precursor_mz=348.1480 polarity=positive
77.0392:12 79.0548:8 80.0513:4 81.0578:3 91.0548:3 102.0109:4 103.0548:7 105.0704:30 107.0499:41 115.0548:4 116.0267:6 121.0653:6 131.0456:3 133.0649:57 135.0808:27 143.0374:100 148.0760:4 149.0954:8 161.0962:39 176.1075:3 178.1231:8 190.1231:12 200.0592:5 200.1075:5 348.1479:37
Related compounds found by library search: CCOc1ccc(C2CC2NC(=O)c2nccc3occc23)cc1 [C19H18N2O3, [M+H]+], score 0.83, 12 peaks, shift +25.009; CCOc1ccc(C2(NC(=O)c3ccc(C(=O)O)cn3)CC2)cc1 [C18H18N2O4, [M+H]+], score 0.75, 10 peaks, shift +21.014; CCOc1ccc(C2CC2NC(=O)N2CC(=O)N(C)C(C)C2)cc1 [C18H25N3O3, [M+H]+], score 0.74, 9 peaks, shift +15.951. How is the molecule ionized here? [M+H]+. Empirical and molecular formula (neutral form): C18H22ClN3O2. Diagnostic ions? 77.0392 = phenyl. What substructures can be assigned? amide, benzene ring, pyrazole, aryl chloride. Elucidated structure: c1cc(OCC)ccc1C1CC1NC(=O)Cn1nc(C)c(Cl)c1C. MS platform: Bruker timsTOF Pro 2. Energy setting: stepped 20/40/60 eV. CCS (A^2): 187.2.
